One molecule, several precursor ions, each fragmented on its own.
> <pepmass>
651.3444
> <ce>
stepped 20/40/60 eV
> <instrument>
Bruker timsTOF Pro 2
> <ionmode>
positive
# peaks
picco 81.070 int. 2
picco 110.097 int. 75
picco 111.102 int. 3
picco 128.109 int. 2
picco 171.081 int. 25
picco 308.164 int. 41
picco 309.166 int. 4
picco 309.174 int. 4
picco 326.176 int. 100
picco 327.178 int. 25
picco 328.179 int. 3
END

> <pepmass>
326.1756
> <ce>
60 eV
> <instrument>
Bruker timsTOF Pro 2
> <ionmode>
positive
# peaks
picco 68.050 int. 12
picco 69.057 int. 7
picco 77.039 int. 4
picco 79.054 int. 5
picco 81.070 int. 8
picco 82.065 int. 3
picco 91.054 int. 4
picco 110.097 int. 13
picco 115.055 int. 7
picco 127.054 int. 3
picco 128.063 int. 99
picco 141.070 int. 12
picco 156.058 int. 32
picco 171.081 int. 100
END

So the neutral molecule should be 325.1686 from 651.3444 as [2M+H]+, 325.1683 from 326.1756 as [M+H]+.
What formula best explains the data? C20H23NO3. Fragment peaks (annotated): from the [2M+H]+ precursor, 326.176 C20H24NO3+; 308.164 C20H22NO2+; 171.081 C12H11O+; 110.097 C7H12N+. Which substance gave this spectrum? 1-(3-cyclopropyl-3-hydroxypyrrolidin-1-yl)-2-(7-methoxynaphthalen-1-yl)ethan-1-one. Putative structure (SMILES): COc1ccc2cccc(CC(=O)N3CCC(O)(C4CC4)C3)c2c1.
